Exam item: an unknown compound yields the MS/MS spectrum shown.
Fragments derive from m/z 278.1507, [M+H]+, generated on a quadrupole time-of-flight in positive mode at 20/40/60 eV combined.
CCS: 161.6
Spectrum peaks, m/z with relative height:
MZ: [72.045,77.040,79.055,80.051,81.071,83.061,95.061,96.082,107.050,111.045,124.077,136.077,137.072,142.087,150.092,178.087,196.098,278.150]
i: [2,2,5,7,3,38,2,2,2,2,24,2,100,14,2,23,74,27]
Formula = C14H19N3O3
Smiles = Cc1cnn(CCC(=O)N2C3CCC2C(C(=O)O)C3)c1
Name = 7-[3-(4-methyl-1H-pyrazol-1-yl)propanoyl]-7-azabicyclo[2.2.1]heptane-2-carboxylic acid
